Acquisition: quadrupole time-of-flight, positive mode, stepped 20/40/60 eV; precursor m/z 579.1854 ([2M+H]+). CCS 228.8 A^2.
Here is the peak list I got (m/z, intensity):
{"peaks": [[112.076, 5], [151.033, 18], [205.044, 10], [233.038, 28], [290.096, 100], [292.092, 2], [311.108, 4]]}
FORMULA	C14H15N3O2S
PRECURSOR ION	C28H31N6O4S2+
SMILES	CCN1CC(C(=O)Nc2ccc3scnc3c2)CC1=O
